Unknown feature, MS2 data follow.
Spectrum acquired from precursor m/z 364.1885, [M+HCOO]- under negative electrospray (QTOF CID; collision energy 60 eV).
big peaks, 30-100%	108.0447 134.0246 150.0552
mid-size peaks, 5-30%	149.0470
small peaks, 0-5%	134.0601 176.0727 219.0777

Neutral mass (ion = [M+HCOO]-): 364.1885 - 44.9982 = 319.1903 Da.
Taking C17H25N3O3 from the 17 candidates at 10 ppm (+2.2 ppm error, RDBE 7).
MS2 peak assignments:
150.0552 C8H8NO2-, loss of C10H18N2O3
134.0601 C8H8NO-, loss of C10H18N2O4
134.0246 C7H4NO2-, loss of C11H22N2O3
108.0447 C6H6NO-, loss of C12H20N2O4
Thus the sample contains N-[2-(3-acetamidophenoxy)ethyl]-2-methylpiperidine-1-carboxamide (C17H25N3O3), drawn as CC(=O)Nc1cccc(OCCNC(=O)N2CCCCC2C)c1.
